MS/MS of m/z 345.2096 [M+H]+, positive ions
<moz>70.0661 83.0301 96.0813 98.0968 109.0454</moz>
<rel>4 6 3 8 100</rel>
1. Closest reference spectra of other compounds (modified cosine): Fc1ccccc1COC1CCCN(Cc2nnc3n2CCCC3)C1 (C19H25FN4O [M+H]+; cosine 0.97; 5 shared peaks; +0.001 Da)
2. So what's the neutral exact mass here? 344.2012
3. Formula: C19H25FN4O
4. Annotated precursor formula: C19H26FN4O+
5. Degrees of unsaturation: 9
6. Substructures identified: tertiary amine, benzene ring, piperidine, aryl fluoride
7. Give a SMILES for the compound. Cc1nnc(CN2CCCC(OCc3ccccc3F)C2)n1C1CC1
8. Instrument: Bruker timsTOF Pro 2
9. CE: 60 eV
10. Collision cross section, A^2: 180.4
